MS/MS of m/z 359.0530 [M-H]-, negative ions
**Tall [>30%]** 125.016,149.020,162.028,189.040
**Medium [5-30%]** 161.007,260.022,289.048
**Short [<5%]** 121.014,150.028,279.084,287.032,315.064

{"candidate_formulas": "C14H12ClF3N4O2 (+0.5 ppm), C14H17FN2O4S2 (-3.1 ppm), C15H15F3N2OS2 (+6.9 ppm); 146 CHNOPSFCl formulas within 10 ppm", "formula": "C14H12ClF3N4O2", "rdbe": "9", "name": "4-chloro-3-{[3-(trifluoromethyl)-5H,6H,7H,8H-[1,2,4]triazolo[4,3-a]pyrazin-7-yl]methyl}benzoic acid", "smiles": "O=C(O)c1ccc(Cl)c(CN2CCn3c(nnc3C(F)(F)F)C2)c1", "instrument": "Bruker timsTOF Pro 2", "collision_energy": "40 eV", "ccs": "183.4"}
